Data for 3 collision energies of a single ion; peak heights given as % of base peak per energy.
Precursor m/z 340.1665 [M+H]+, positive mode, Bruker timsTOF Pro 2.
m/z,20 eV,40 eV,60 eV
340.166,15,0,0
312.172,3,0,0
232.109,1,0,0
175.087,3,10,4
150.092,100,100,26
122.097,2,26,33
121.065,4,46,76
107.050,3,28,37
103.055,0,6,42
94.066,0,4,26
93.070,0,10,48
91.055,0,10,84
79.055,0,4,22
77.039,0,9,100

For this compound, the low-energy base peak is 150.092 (C9H12NO+) and the high-energy base peak is 77.039 (C6H5+).
FRAGMENTS	175.087 C10H11N2O+, 150.092 C9H12NO+, 122.097 C8H12N+, 121.065 C8H9O+, 107.050 C7H7O+, 103.055 C8H7+, 94.066 C6H8N+, 93.070 C7H9+
FORMULA	C19H21N3O3
SMILES	COc1cc(-c2noc(CN3CCCc4occc4C3)n2)ccc1C
